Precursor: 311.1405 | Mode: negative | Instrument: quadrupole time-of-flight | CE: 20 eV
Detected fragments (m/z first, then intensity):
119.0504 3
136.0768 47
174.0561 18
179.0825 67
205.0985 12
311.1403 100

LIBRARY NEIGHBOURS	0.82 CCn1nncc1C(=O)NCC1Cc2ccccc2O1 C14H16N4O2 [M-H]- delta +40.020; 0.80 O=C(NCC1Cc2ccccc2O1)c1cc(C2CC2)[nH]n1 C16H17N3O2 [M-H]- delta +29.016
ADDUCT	[M-H]-
NEUTRAL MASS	312.1474
FORMULA	C18H20N2O3
SMILES	CN(Cc1cccc(O)c1)C(=O)NCC1Cc2ccccc2O1
